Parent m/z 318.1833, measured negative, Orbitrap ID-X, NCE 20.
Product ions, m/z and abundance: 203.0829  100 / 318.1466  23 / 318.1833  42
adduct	[M-H]-
formula	C17H25N3O3
smiles	CCCNC(=O)c1cccc(NC(=O)N2CCOCC(C)C2)c1
